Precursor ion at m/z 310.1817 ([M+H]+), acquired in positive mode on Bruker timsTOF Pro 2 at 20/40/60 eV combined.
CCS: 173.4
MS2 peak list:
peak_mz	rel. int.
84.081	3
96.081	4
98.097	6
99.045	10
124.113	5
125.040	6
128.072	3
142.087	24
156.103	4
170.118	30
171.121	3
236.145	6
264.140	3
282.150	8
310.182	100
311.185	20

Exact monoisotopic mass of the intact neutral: 309.1740. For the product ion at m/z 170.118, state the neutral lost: C8H9FO. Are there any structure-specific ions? 84.081 = tetrahydropyridinium (piperidine type). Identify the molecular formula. C17H24FNO3. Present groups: ester; tertiary amine; benzene ring; piperidine; aryl fluoride. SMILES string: CCOC(=O)C1CCCN(CCCOc2ccccc2F)C1.
